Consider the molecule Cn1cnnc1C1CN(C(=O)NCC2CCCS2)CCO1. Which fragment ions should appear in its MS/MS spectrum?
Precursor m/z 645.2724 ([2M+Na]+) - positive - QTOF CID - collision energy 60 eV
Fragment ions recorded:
- Major [30-100%]: 334.131 [C13H21N5NaO2S+] 191.091 [C7H12N4NaO+]
CCS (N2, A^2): 244.2
